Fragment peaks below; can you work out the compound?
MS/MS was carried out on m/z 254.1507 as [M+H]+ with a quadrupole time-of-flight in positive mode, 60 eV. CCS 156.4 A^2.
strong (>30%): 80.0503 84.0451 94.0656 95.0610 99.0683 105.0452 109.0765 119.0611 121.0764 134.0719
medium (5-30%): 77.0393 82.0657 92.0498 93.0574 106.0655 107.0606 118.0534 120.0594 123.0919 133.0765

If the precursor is [M+H]+, then M = 254.1507 - 1.0073 = 253.1434 Da.
Neutral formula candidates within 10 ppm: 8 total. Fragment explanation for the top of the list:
C9H20FN3O4 -1.4 ppm, 5%
C12H19N3O3 +3.1 ppm, 98%
C10H24NO4P -3.4 ppm, 5%
C10H16FN7 -6.7 ppm, 82%
The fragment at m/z 84.0451 argues against C10H16FN7, since only C12H19N3O3 gives a fit, namely C4H6NO+.
C12H19N3O3 accounts for the largest share of fragment intensity and is selected (+3.1 ppm, RDBE 5).
Major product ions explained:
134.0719 C7H8N3+, loss of C5H12O3
119.0611 C7H7N2+, loss of C5H13NO3
109.0765 C6H9N2+, loss of C6H11NO3
105.0452 C6H5N2+, loss of C6H15NO3
99.0683 C5H9NO+, loss of C7H11N2O2
95.0610 C5H7N2+, loss of C7H13NO3
94.0656 C6H8N+, loss of C6H12N2O3
84.0451 C4H6NO+, loss of C8H14N2O2
80.0503 C5H6N+, loss of C7H14N2O3
Cleavage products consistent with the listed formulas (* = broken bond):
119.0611 *CC(*)(C)c1cnn(C)c1
109.0765 *C(*)(C)c1cnn(C)c1
105.0452 *C(*)(C)c1cnn(C)c1
99.0683 *N1CCOC(*)(C)C1
Confirmed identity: 2-[2-methyl-2-(1-methyl-1H-pyrazol-4-yl)morpholin-4-yl]propanoic acid, C12H19N3O3, CC(C(=O)O)N1CCOC(C)(c2cnn(C)c2)C1
